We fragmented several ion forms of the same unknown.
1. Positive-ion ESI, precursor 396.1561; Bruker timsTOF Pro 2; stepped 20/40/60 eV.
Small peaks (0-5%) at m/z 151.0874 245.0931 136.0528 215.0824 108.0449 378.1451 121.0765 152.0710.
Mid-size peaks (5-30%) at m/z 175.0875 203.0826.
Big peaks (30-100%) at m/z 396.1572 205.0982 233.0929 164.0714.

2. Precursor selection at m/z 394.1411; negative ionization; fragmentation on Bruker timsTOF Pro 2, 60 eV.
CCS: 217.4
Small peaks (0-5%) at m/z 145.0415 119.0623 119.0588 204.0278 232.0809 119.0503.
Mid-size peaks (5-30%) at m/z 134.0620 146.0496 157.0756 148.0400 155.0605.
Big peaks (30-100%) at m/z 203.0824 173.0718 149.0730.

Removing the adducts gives 395.1488 from 396.1561 as [M+H]+, 395.1484 from 394.1411 as [M-H]-.
1. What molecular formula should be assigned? C21H21N3O5
2. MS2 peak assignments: from the [M+H]+ precursor, 233.0929 C12H13N2O3+, 205.0982 C11H13N2O2+, 203.0826 C11H11N2O2+, 175.0875 C10H11N2O+, 164.0714 C9H10NO2+
3. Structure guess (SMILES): O=C(Nc1cnc2c(c1)COCC2)C1CC(=O)N(c2ccc3c(c2)OCCO3)C1
